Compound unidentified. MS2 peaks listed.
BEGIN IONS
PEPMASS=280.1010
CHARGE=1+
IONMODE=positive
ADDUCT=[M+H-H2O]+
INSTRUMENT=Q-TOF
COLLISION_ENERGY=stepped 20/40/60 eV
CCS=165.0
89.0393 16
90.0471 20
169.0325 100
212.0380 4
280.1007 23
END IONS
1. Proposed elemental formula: C14H19NO4S
2. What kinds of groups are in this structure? amide, alcohol, benzene ring
3. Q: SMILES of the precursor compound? C1(C(C)(O)C(=O)NCc2cccc(S(C)(=O)=O)c2)CC1
